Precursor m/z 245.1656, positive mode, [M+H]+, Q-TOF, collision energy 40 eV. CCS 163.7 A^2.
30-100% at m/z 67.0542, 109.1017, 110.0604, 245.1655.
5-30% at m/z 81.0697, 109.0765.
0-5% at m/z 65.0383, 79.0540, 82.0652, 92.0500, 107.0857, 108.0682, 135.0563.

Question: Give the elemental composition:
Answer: C15H20N2O
Question: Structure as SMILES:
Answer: Cc1ccc(NC(=O)C23CCCC2CCC3)cn1
